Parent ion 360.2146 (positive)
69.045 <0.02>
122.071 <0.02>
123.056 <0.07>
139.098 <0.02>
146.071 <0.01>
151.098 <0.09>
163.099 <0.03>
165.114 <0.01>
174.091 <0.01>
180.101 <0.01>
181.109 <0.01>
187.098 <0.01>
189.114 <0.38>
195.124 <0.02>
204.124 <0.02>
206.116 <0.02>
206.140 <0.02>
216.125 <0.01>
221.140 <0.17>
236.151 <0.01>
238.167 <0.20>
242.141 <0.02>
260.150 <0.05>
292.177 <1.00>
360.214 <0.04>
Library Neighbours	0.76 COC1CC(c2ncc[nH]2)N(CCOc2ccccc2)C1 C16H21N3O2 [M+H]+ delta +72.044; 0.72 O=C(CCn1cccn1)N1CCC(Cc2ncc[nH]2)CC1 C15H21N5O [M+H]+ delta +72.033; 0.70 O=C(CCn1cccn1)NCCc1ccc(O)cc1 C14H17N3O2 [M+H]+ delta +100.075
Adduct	[M+H]+
Candidate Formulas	C17H25N7O2 (+1.0 ppm), C14H29N7O2S (-8.4 ppm), C17H30FN3O2S (+8.5 ppm); 35 CHNOPSFCl formulas within 10 ppm
Formula	C17H25N7O2
Precursor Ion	C17H26N7O2+
Fragments	292.177 C14H22N5O2+, 238.167 C11H20N5O+, 189.114 C10H13N4+
Smiles	COC1CN(c2ccnc(N(C)C)n2)CC1NC(=O)CCn1cccn1
Instrument	Bruker timsTOF Pro 2
Collision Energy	40 eV
Ccs	186.5
